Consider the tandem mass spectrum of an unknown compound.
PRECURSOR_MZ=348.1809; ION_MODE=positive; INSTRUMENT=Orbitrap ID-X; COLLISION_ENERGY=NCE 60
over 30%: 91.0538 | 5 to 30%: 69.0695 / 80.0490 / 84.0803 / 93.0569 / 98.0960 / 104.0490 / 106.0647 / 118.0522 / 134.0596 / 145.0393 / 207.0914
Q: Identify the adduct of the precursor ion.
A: [M+H]+
Q: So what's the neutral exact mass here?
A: 347.1746
Q: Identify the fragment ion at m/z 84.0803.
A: C5H10N+
Q: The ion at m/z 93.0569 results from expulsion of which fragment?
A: C14H15N4O
Q: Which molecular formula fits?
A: C20H21N5O
Q: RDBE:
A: 13
Q: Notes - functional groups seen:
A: amide, benzene ring, pyridine, piperidine
Q: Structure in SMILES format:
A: O=C(c1nnn(Cc2ccccc2)c1-c1ccncc1)N1CCCCC1
